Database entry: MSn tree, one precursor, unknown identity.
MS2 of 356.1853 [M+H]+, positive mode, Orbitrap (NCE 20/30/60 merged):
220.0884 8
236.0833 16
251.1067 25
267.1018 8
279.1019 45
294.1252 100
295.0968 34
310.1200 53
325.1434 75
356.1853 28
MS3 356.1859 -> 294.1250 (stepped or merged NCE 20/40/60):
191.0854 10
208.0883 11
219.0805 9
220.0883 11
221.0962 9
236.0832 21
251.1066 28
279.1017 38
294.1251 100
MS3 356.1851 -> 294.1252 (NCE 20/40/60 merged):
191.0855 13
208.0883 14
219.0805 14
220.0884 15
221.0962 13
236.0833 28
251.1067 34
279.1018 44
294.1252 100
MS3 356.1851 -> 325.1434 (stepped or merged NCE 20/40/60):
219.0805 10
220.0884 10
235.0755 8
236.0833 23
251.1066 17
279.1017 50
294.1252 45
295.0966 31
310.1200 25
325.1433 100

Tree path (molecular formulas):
C21H26NO4+ -(C2H8NO)-> C19H18O3+
C21H26NO4+ -(C2H8NO)-> C19H18O3+
C21H26NO4+ -(CH5N)-> C20H21O4+
Which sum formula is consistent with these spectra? C21H25NO4. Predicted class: Aporphines. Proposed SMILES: COc1cc2c(cc1OC)-c1c(OC)c(OC)cc3c1C(C2)N(C)CC3. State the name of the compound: Glaucine.
